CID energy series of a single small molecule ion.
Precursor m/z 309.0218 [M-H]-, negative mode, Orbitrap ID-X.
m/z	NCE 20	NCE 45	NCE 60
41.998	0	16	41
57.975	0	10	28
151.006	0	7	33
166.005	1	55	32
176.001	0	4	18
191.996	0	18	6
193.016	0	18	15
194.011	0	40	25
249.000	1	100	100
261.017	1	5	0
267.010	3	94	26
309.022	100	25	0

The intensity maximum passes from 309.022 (C12H10ClN4O2S-) at low energy to 249.000 (C10H6ClN4S-) at high energy.
1. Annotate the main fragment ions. 267.010 C10H8ClN4OS-; 249.000 C10H6ClN4S-; 176.001 C8H3ClN3-; 166.005 C8H5ClNO-; 41.998 CNO-
2. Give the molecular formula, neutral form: C12H11ClN4O2S
3. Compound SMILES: CSc1nc(=O)c(-c2cc(Cl)ccc2NC(C)=O)n[nH]1
